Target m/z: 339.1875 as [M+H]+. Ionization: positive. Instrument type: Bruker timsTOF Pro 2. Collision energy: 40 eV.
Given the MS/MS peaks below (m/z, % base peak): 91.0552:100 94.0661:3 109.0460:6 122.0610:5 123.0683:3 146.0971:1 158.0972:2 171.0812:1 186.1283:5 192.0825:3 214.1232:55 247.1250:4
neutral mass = 338.1794
precursor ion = C21H24FN2O+
fragments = 247.1250 C14H16FN2O+, 214.1232 C14H16NO+, 122.0610 C7H8NO+, 109.0460 C7H6F+
neutral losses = C7H8 (toluene) to 247.1250
diagnostic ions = 109.0460 = fluorobenzyl
formula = C21H23FN2O
rdbe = 11
groups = amide; tertiary amine; benzene ring; piperidine; aryl fluoride
name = 3-benzyl-N-[(3-fluorophenyl)methyl]-3-azabicyclo[3.1.1]heptane-6-carboxamide
smiles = O=C(NCc1cccc(F)c1)C1C2CC1CN(Cc1ccccc1)C2
